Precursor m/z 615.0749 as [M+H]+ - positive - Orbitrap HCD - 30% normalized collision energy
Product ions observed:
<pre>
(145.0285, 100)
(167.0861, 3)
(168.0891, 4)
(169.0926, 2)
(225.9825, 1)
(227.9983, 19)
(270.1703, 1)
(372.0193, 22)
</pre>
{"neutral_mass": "614.0681", "formula": "C29H24Cl2N2O7S", "name": "Lifitegrast", "smiles": "CS(=O)(=O)c1cccc(CC(NC(=O)c2c(Cl)cc3c(c2Cl)CCN(C(=O)c2ccc4ccoc4c2)C3)C(=O)O)c1"}
